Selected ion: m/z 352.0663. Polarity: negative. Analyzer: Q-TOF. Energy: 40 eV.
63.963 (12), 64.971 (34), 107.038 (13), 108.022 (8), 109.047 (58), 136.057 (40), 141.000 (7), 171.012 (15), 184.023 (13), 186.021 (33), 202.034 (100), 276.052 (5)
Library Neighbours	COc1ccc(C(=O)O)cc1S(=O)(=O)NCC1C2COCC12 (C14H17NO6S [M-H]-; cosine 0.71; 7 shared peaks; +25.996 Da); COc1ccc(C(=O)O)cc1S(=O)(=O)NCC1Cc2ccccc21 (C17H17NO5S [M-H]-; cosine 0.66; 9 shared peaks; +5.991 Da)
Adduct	[M-H]-
Formula	C16H16FNO5S
Fragments	202.034 C8H9FNO2S-; 136.057 C8H7FN-; 109.047 C7H6F-
Rdbe	9
Groups	carboxylic acid, methoxy, sulfonamide, benzene ring, aryl fluoride
Smiles	COc1ccc(C(=O)O)cc1S(=O)(=O)NCCc1ccc(F)cc1
Name	3-{[2-(4-fluorophenyl)ethyl]sulfamoyl}-4-methoxybenzoic acid
